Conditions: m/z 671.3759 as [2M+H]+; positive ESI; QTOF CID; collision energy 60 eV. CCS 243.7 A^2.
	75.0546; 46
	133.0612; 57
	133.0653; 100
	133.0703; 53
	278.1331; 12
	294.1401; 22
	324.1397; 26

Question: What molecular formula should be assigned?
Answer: C17H25N3O4
Question: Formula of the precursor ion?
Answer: C34H51N6O8+
Question: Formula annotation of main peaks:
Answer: 133.0653 C9H9O+; 75.0546 C2H7N2O+
Question: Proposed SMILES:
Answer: CCC(COC)NC(=O)NCC(=O)NC1CCOc2ccccc21
